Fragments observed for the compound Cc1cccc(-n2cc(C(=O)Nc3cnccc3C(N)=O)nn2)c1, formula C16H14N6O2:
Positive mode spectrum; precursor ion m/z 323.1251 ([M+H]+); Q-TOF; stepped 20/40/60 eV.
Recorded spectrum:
[78.0341, 31],[105.0450, 24],[120.0560, 45],[121.0399, 25],[148.0509, 49],[160.0510, 24],[176.0711, 47],[178.0615, 42],[250.0976, 24],[252.1133, 25],[295.1198, 100],[323.1248, 29]
Collision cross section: 185.4
